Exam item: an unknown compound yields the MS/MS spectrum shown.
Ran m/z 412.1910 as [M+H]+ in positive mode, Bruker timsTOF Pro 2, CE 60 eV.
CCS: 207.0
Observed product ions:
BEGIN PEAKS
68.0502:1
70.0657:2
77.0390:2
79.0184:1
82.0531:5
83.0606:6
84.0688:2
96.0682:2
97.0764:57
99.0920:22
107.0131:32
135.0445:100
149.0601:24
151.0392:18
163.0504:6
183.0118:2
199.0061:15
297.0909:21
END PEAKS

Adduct [M+H]+ -> M = 412.1910 - 1.0073 = 411.1837 Da
Mass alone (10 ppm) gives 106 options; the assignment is C19H29N3O5S, error +2.3 ppm, RDBE 7.
Major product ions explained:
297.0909 C13H17N2O4S+, loss of C6H13NO
199.0061 C8H7O4S+, loss of C11H23N3O
135.0445 C8H7O2+, loss of C11H23N3O3S
107.0131 C6H3O2+, loss of C13H27N3O3S
99.0920 C5H11N2+, loss of C14H19NO5S
97.0764 C5H9N2+, loss of C14H21NO5S
83.0606 C4H7N2+, loss of C15H23NO5S
82.0531 C4H6N2+, loss of C15H24NO5S
The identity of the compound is N1(CC(=O)NC(CC)CC)CCN(S(=O)(=O)c2ccc3c(c2)OCCO3)CC1, formula C19H29N3O5S.
